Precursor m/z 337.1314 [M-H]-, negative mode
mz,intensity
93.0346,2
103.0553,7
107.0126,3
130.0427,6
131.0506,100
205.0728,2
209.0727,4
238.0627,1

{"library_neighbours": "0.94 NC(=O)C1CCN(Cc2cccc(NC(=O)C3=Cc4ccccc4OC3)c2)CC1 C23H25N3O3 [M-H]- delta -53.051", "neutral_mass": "338.1379", "candidate_formulas": "C15H27FO3S2 (+0.3 ppm), C18H18N4O3 (+2.3 ppm), C9H23N8O2PS (-4.6 ppm), C9H21F3N4O6 (-7.8 ppm); 52 CHNOPSFCl formulas within 10 ppm", "formula": "C18H18N4O3", "smiles": "O=C(Cn1cc(NC(=O)C2=Cc3ccccc3OC2)cn1)NC1CC1", "instrument": "Bruker timsTOF Pro 2", "collision_energy": "40 eV", "ccs": "188.4"}
